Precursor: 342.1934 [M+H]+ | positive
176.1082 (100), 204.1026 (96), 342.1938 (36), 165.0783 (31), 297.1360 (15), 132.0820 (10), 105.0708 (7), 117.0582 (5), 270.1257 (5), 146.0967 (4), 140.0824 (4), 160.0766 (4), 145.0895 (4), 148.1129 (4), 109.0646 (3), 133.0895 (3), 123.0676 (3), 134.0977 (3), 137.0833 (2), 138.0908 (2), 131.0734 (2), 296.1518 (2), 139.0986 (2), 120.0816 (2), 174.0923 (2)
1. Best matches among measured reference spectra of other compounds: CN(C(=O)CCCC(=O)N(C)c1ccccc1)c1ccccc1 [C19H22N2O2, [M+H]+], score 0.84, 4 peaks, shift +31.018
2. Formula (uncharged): C18H23N5O2
3. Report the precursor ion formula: C18H24N5O2+
4. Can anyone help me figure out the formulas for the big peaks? 204.1026 C12H14NO2+, 176.1082 C11H14NO+, 165.0783 C7H9N4O+
5. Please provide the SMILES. Cc1ccc(C(=O)Nc2cncnc2N(C)C)cc1N1CCOCC1
6. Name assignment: N-[4-(dimethylamino)pyrimidin-5-yl]-4-methyl-3-(morpholin-4-yl)benzamide
7. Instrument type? Bruker timsTOF Pro 2
8. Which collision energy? 40 eV
9. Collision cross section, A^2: 192.4
